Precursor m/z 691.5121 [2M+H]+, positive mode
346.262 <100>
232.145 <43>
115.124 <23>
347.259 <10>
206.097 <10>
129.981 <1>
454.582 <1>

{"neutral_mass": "345.2529", "formula": "C19H31N5O", "fragments": "346.262 C19H32N5O+; 232.145 C13H18N3O+; 115.124 C6H15N2+", "groups": "secondary amine; urea; pyridine; piperidine", "smiles": "Cc1cc(NC(=O)NCC2CCCNC2)cnc1N1CCCCC1C", "instrument": "Bruker timsTOF Pro 2", "collision_energy": "40 eV", "ccs": "268.9"}
